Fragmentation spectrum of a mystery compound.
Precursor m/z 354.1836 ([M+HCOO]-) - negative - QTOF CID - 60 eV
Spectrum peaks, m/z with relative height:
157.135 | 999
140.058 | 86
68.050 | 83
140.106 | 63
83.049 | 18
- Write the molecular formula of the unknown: C16H24FN3O2
- Compound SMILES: CCCNC(=O)C(CCC)NC(=O)NCc1ccc(F)cc1
